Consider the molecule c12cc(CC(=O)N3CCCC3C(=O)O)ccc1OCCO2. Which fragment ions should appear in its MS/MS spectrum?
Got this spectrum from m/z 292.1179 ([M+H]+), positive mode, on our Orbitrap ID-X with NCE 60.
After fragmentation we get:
70.0648 100 C4H8N+
77.0382 3 C6H5+
91.0538 5 C7H7+
93.0695 5 C7H9+
95.0487 5 C6H7O+
103.0538 2 C8H7+
105.0331 4 C7H5O+
116.0702 9 C5H10NO2+
121.0644 12 C8H9O+
123.0436 11 C7H7O2+
131.0487 3 C9H7O+
149.0593 98 C9H9O2+
